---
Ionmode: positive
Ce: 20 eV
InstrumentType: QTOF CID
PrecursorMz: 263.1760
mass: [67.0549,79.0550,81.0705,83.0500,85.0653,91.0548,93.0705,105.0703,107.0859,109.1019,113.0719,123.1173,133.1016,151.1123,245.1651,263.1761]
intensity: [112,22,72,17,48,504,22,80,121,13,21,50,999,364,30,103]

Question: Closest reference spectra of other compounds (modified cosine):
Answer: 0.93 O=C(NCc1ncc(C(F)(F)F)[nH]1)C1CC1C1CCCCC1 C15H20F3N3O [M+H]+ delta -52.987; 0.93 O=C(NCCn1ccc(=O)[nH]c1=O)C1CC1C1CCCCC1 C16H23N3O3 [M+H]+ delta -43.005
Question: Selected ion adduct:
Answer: [M+H]+
Question: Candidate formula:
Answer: C15H22N2O2
Question: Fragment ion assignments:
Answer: 151.1123 C10H15O+, 133.1016 C10H13+, 123.1173 C9H15+, 107.0859 C8H11+, 105.0703 C8H9+, 91.0548 C7H7+, 81.0705 C6H9+, 67.0549 C5H7+
Question: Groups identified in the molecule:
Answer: amide
Question: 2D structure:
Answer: Cc1conc1CNC(=O)C1CC1C1CCCCC1
Question: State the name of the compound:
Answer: 2-cyclohexyl-N-[(4-methyl-1,2-oxazol-3-yl)methyl]cyclopropane-1-carboxamide
